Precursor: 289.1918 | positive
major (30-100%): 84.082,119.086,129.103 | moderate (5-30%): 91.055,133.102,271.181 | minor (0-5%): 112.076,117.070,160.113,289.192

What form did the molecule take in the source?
[M+H]+
MONOISOTOPIC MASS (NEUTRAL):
288.1838
What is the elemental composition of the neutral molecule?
C17H24N2O2
Give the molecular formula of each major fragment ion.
271.181 C17H23N2O+; 133.102 C10H13+; 129.103 C6H13N2O+; 119.086 C9H11+; 91.055 C7H7+; 84.082 C5H10N+
Which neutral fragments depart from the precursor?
H2O (water) to 271.181
Present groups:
amide, lactam, benzene ring
Structure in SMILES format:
Cc1ccc(CCC(=O)NC2CCCCNC2=O)c(C)c1
MS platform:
Bruker timsTOF Pro 2
Collision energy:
20/40/60 eV combined
Collision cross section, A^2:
167.1
